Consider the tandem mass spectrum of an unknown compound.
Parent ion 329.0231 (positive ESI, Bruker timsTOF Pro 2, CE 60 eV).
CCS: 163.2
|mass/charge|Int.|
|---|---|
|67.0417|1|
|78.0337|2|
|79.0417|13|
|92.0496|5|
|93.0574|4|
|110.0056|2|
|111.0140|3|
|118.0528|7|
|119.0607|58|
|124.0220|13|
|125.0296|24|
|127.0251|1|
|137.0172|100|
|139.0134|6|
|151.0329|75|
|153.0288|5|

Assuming [M+H]+, what neutral mass results? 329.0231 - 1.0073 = 328.0158 Da.
Mass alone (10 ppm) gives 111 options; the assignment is C13H10F2N2O2S2, error +2.0 ppm, RDBE 9.
Explained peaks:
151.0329 C7H7N2S+, loss of C6H4F2O2S
137.0172 C6H5N2S+, loss of C7H6F2O2S
125.0296 C6H7NS+, loss of C7H4F2NO2S
124.0220 C6H6NS+, loss of C7H5F2NO2S
119.0607 C7H7N2+, loss of C6H4F2O2S2
Fragment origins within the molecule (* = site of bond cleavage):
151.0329 *N1CCSc2ccncc21
125.0296 *CSc1ccncc1*
124.0220 *CSc1ccncc1*
All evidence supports C13H10F2N2O2S2 with the connectivity O=S(=O)(c1cc(F)ccc1F)N1CCSc2ccncc21.
